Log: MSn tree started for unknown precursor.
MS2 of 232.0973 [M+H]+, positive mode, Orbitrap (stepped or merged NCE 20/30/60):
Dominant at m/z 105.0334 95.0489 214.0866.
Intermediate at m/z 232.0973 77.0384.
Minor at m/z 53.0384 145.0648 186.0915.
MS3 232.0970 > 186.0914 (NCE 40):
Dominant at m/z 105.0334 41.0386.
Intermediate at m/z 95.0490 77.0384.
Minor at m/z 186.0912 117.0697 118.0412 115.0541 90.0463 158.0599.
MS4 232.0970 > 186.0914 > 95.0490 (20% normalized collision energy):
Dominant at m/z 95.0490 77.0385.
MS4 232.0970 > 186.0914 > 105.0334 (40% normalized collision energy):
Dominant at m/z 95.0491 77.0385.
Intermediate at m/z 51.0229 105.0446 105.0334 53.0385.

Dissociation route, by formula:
C13H14NO3+ -(CH2O2)-> C12H12NO+ -(C6H5N)-> C6H7O+
C13H14NO3+ -(CH2O2)-> C12H12NO+ -(C5H7N)-> C7H5O+
Determine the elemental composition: C13H13NO3
Resolved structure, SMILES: c1cccc(C(=O)N2CC3CC2(C(=O)O)C3)c1
